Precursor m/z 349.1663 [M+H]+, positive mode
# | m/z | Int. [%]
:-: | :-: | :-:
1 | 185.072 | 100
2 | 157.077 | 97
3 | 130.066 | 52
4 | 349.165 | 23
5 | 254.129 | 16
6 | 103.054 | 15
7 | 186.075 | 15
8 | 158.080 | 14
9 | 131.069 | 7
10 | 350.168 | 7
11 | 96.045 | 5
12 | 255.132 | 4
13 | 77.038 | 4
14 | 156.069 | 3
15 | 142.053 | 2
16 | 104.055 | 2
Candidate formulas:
C20H20N4O2 (+1.1 ppm), C14H22F2N4O4 (-5.4 ppm), C17H26F2O3S (+5.6 ppm), C14H25ClN4O4 (+7.4 ppm), C12H21FN6O5 (+9.4 ppm); 62 CHNOPSFCl formulas within 10 ppm
Molecular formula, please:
C20H20N4O2
Can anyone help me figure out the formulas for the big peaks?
254.129 C15H16N3O+, 185.072 C11H9N2O+, 157.077 C10H9N2+, 156.069 C10H8N2+, 130.066 C9H8N+, 103.054 C8H7+, 96.045 C5H6NO+, 77.038 C6H5+
Annotated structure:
c1cncc(OC2CCN(Cc3ccc(Oc4cnccn4)cc3)C2)c1
MS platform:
Bruker timsTOF Pro 2
Energy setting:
20/40/60 eV combined
Collision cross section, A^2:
191.1
